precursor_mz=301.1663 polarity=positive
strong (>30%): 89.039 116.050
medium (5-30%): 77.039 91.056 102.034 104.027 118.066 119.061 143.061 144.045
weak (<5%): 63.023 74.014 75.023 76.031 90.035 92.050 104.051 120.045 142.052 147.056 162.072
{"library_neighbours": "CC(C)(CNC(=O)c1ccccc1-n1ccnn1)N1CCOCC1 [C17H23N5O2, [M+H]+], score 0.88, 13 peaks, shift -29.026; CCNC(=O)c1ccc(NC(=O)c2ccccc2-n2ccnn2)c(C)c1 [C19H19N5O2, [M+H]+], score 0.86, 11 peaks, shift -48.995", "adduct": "[M+H]+", "candidate_formulas": "C9H20N10S (-1.0 ppm), C16H20N4O2 (+1.3 ppm), C16H28OS2 (+2.9 ppm), C13H24ClF3N2 (+3.4 ppm), C14H25N2O3P (-4.2 ppm); 26 CHNOPSFCl formulas within 10 ppm", "formula": "C16H20N4O2", "fragments": "144.045 C9H6NO+; 116.050 C8H6N+; 102.034 C7H4N+; 89.039 C7H5+; 77.039 C6H5+", "groups": "amide, benzene ring", "smiles": "O=C(NCCOC1CCCC1)c1ccccc1-n1ccnn1", "instrument": "Bruker timsTOF Pro 2", "collision_energy": "60 eV", "ccs": "170.4"}
